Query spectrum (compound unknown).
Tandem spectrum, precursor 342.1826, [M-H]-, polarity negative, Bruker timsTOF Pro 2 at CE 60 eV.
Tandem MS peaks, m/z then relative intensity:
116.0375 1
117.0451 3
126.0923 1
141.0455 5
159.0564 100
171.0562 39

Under [M-H]-, neutral M equals 342.1826 + 1.0073 = 343.1899 Da.
Of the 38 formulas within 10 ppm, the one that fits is C19H25N3O3 (+0.8 ppm, RDBE 9).
Reading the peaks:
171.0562 C10H7N2O-, loss of C9H17NO2
159.0564 C9H7N2O-, loss of C10H17NO2
141.0455 C9H5N2-, loss of C10H19NO3
Possible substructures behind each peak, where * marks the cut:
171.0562 *CCc1nc2ccccc2c(=O)[nH]1
159.0564 *Cc1nc2ccccc2c(=O)[nH]1
The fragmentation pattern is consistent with O=C(CCCc1nc2ccccc2c(=O)[nH]1)NCC(O)C1CCCC1, formula C19H25N3O3.
